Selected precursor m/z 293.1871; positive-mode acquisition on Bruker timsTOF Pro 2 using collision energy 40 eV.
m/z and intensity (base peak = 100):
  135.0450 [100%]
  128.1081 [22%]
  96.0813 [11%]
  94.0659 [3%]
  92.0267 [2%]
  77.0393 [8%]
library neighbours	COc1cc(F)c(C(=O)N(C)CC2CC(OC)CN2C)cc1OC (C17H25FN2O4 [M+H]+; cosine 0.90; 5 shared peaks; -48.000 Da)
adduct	[M+H]+
neutral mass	292.1787
candidate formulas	C15H29ClO3 (-2.4 ppm), C16H24N2O3 (+3.9 ppm), C11H25ClN6O (+6.8 ppm), C13H28N2O3S (-7.7 ppm), C11H22F2N6O (-8.5 ppm); 15 CHNOPSFCl formulas within 10 ppm
formula	C16H24N2O3
rdbe	6
smiles	COc1ccccc1C(=O)N(C)CC1CC(OC)CN1C
name	2-methoxy-N-{[(2S,4S)-4-methoxy-1-methylpyrrolidin-2-yl]methyl}-N-methylbenzamide
